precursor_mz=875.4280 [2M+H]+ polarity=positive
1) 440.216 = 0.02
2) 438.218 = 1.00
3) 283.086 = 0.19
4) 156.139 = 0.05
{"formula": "C20H31N5O4S", "fragments": "283.086 C11H15N4O3S+; 156.139 C9H18NO+", "smiles": "CS(=O)(=O)N1CCN(c2ccc(NC(=O)N3CCOCC(C4CCC4)C3)cn2)CC1", "instrument": "Bruker timsTOF Pro 2", "collision_energy": "20/40/60 eV combined", "ccs": "285.0"}
